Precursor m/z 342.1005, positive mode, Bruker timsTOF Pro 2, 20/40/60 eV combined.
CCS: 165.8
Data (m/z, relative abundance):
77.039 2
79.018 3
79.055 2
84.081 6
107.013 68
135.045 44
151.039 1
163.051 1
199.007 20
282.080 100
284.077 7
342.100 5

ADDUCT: [M+H]+
NEUTRAL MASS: 341.0933
NEUTRAL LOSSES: C2H4O2 (acetic acid) to 282.080
DIAGNOSTIC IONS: 84.081 = tetrahydropyridinium (piperidine type); 77.039 = phenyl
FORMULA: C15H19NO6S
SMILES: O=C(O)CC1CCCCN1S(=O)(=O)c1cccc2c1OCCO2
